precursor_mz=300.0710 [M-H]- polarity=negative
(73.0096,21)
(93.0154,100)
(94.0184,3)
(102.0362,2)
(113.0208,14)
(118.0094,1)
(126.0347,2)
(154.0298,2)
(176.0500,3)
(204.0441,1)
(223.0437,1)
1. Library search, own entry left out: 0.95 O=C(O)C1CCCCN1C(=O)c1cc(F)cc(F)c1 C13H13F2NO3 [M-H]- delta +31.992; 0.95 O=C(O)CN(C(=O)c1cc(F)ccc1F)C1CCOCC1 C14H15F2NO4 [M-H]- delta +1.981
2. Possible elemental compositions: C14H9F2N5O (+2.5 ppm), C16H15NO3S (+3.4 ppm), C10H16N5O2PS (+6.8 ppm); 44 CHNOPSFCl formulas within 10 ppm
3. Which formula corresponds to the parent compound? C14H9F2N5O
4. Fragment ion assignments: 113.0208 C6H3F2-
5. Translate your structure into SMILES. c1cc(F)cc(C(=O)Nc2ccccc2-c2nn[nH]n2)c1F
6. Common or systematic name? 2,5-difluoro-N-[2-(2H-1,2,3,4-tetrazol-5-yl)phenyl]benzamide
7. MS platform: Bruker timsTOF Pro 2
8. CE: 60 eV
